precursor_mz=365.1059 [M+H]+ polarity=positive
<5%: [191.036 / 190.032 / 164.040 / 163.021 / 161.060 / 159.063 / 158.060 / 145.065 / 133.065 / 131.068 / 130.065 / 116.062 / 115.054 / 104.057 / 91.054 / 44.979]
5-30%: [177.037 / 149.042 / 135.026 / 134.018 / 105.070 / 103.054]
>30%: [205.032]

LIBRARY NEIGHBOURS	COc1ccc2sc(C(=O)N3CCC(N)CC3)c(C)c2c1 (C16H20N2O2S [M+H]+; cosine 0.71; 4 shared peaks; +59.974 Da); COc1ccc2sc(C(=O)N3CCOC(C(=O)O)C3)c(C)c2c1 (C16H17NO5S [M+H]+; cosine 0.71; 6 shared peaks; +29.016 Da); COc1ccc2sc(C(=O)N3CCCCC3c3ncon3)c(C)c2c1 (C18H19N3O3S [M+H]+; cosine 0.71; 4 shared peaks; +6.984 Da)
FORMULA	C19H16N4O2S
FRAGMENTS	205.032 C11H9O2S+; 177.037 C10H9OS+; 149.042 C9H9S+
SMILES	Cc1ccc(-n2nnnc2SCc2cc(=O)oc3cc(C)ccc23)cc1
INSTRUMENT	Orbitrap ID-X
COLLISION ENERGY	NCE 15/20/60 merged
